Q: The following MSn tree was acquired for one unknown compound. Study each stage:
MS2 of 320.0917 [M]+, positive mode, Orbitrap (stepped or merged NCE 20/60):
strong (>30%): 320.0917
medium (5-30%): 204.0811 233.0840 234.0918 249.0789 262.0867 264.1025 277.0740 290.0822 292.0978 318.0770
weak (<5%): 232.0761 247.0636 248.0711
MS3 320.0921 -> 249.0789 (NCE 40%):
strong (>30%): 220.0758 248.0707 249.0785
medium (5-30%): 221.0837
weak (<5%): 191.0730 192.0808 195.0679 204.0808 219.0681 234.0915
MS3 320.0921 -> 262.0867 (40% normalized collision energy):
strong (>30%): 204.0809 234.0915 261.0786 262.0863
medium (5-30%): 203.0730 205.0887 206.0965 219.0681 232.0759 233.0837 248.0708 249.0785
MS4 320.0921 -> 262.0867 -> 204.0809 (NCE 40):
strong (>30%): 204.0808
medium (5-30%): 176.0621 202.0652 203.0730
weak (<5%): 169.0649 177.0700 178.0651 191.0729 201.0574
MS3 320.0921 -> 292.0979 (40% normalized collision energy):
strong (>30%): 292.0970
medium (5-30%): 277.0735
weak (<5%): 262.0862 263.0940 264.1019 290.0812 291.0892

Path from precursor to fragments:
C19H14NO4+ -(C3H3O2)-> C16H11NO2+
C19H14NO4+ -(C2H2O2)-> C17H12NO2+ -(C2H2O2)-> C15H10N+
C19H14NO4+ -(CO)-> C18H14NO3+
formula	C19H14NO4+
np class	Alkaloids > Tyrosine alkaloids > Protoberberine alkaloids
name	Coptisine
smiles	c1c2c(cc3c1OCO3)-c1cc3ccc4c(c3c[n+]1CC2)OCO4
